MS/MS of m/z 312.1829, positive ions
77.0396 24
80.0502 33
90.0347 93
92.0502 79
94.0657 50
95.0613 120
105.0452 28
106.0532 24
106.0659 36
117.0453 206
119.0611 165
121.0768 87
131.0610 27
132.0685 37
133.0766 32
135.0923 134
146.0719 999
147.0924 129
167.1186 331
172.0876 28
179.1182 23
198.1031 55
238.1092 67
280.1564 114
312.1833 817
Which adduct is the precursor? [M+H]+
What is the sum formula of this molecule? C17H21N5O
In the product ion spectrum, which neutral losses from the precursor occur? CH4O (methanol) to 280.1564
Suggested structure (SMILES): COCC1CN(c2nccc(C)c2C#N)CC1c1cnn(C)c1
Instrument: Bruker timsTOF Pro 2
Energy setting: stepped 20/40/60 eV
CCS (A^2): 180.9
